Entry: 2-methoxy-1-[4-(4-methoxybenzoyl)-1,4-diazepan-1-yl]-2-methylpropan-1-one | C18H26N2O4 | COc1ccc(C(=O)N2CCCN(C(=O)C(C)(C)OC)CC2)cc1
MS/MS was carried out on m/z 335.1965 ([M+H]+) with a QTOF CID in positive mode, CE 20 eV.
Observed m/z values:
strong (>30%): 135.045 [C8H7O2+] 303.171 [C17H23N2O3+]
medium (5-30%): 235.145 [C13H19N2O2+] 335.197 [C18H27N2O4+]
weak (<5%): 73.066 [C4H9O+]
CCS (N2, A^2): 176.3
